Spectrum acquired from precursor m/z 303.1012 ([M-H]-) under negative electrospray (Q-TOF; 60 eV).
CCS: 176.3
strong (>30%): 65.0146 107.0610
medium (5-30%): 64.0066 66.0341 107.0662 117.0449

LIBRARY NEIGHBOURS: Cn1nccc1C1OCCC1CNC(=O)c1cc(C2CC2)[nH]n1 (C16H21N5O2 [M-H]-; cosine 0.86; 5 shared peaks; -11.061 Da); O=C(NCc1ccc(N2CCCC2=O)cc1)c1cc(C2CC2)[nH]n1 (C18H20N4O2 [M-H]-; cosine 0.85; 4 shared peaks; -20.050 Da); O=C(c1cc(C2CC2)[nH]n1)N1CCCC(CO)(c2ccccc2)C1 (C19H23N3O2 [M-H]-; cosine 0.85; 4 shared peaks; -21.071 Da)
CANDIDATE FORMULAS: C9H18F2N2O7 (+0.9 ppm), C15H17ClN4O (-2.0 ppm), C10H19F3N2O3S (+5.4 ppm); 50 CHNOPSFCl formulas within 10 ppm
FORMULA: C15H17ClN4O
NAME: N-[3-chloro-2-(dimethylamino)phenyl]-5-cyclopropyl-1H-pyrazole-3-carboxamide
SMILES: CN(C)c1c(Cl)cccc1NC(=O)c1cc(C2CC2)[nH]n1
